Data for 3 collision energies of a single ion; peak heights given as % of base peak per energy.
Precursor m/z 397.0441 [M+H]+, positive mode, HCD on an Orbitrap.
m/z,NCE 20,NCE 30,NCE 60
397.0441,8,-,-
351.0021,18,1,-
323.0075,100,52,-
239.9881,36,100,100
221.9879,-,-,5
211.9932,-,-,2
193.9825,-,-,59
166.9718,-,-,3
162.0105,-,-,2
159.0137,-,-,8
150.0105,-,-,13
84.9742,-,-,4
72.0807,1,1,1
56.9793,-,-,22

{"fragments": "351.0021 C15H12ClN2O2S2+; 323.0075 C14H12ClN2OS2+; 193.9825 C9H5ClNS+; 56.9793 C2HS+", "formula": "C17H17ClN2O3S2", "smiles": "CCOC(=O)C1CSCCN1C(=O)c1csc(-c2ccccc2Cl)n1"}
